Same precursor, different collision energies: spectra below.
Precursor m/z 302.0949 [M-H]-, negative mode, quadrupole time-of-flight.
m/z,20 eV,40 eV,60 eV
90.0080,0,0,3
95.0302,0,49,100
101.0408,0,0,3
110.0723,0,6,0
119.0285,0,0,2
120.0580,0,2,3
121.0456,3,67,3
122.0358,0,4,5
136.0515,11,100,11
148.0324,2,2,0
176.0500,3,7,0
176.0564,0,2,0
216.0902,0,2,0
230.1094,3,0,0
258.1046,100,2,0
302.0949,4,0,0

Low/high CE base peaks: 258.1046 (C14H13FN3O-) / 95.0302 (C6H4F-).
What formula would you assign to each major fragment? 258.1046 C14H13FN3O-; 136.0515 C6H6N3O-; 121.0456 C8H6F-; 95.0302 C6H4F-. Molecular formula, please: C15H14FN3O3. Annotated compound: N-(3,5-dimethyl-1H-pyrazol-4-yl)-7-fluoro-1-oxo-3,4-dihydro-1H-2-benzopyran-3-carboxamide. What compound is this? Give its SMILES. Cc1n[nH]c(C)c1NC(=O)C1Cc2ccc(F)cc2C(=O)O1.
